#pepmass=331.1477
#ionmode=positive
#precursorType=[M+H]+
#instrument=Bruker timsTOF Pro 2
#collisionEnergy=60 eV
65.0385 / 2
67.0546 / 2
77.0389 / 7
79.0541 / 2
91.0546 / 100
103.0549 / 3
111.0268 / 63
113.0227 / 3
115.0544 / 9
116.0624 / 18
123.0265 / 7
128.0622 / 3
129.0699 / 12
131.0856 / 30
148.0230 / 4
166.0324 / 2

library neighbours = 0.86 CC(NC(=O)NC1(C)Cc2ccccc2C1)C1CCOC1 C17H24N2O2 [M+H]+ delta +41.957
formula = C18H22N2O2S
fragments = 131.0856 C10H11+, 111.0268 C6H7S+, 91.0546 C7H7+
smiles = c1ccccc1C(CCCO)NC(=O)N1CCc2sccc2C1
